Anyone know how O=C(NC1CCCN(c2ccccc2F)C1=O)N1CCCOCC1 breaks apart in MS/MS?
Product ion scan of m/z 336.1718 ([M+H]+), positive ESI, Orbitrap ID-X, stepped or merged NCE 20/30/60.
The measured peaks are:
large, >30% at m/z 102.0912	164.0870	235.0879.
medium, 5-30% at m/z 55.0542	56.0131	70.0287	70.0651	74.0600	122.0400	124.0556	128.0705	336.1721.
small, <5% at m/z 41.0386	56.0495	58.0651	84.0443	96.0443	191.0980	207.0929.
